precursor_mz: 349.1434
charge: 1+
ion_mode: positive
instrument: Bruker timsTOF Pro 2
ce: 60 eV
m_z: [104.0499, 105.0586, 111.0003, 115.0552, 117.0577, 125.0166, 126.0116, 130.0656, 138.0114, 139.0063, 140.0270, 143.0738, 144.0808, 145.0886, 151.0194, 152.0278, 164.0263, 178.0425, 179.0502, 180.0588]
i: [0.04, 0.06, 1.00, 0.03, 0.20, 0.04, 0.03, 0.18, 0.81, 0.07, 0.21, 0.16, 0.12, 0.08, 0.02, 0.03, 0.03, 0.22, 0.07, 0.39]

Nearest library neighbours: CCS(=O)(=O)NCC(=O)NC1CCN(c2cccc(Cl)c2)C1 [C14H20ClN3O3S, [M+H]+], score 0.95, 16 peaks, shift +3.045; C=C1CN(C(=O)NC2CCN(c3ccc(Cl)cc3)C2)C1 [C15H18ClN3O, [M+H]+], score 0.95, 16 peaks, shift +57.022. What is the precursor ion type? [M+H]+. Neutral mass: 348.1353. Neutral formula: C17H21ClN4O2. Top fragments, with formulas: 180.0588 C10H11ClN+; 178.0425 C10H9ClN+; 140.0270 C7H7ClN+; 138.0114 C7H5ClN+; 111.0003 C6H4Cl+. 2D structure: c1(CN(C)C)cc(C(=O)NC2CCN(c3ccc(Cl)cc3)C2)no1.
